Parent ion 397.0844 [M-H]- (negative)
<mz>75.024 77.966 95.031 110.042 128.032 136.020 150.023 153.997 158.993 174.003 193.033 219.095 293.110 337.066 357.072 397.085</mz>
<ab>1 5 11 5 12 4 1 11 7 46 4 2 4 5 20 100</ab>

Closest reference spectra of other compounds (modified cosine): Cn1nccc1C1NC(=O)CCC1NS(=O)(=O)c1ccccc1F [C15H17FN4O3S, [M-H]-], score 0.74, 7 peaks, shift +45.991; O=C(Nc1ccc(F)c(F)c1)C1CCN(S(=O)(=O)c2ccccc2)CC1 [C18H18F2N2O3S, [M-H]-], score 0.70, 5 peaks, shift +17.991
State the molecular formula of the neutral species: C18H17F3N2O3S
Label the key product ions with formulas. 357.072 C18H14FN2O3S-; 337.066 C18H13N2O3S-; 174.003 C6H5FNO2S-; 158.993 C6H4FO2S-; 153.997 C6H4NO2S-; 128.032 C6H4F2N-; 95.031 C6H4F-; 77.966 NO2S-
What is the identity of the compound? N-(2,3-difluorophenyl)-1-(2-fluorobenzenesulfonyl)piperidine-4-carboxamide
Suggested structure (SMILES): O=C(Nc1cccc(F)c1F)C1CCN(S(=O)(=O)c2ccccc2F)CC1
Which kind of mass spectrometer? Bruker timsTOF Pro 2
Collision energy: stepped 20/40/60 eV
Collision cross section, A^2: 181.3
